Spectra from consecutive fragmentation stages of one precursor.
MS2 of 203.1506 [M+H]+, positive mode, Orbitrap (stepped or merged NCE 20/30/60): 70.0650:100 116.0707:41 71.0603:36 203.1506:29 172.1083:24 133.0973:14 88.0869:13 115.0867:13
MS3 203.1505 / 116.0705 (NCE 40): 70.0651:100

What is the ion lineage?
C8H19N4O2+, minus C3H9N3 gives C5H10NO2+
Formula	C8H18N4O2
Smiles	CN=C(NC)NCCCC(N)C(=O)O
Name	Symmetric dimethylarginine
